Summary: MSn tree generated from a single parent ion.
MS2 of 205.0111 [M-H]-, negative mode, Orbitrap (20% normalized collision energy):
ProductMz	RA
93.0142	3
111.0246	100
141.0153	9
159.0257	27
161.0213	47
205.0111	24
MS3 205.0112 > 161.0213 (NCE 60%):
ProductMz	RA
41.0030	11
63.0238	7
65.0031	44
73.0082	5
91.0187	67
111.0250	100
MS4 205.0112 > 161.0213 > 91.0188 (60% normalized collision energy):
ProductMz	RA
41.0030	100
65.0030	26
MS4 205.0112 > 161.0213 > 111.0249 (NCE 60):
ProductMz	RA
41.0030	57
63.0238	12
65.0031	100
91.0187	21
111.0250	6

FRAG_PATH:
C8H4F3O3- -(CO2)-> C7H4F3O- -(CHF3)-> C6H3O-
C8H4F3O3- -(CO2)-> C7H4F3O- -(CF2)-> C6H4FO-
{"formula": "C8H5F3O3", "smiles": "O=C(O)c1ccc(OC(F)F)c(F)c1", "name": "4-(difluoromethoxy)-3-fluorobenzoic acid"}
